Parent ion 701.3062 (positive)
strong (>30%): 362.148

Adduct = [2M+Na]+
Neutral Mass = 339.1583
Formula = C19H21N3O3
Precursor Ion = C38H42N6NaO6+
Fragments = 362.148 C19H21N3NaO3+
Instrument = Bruker timsTOF Pro 2
Collision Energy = 20 eV
Ccs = 250.0
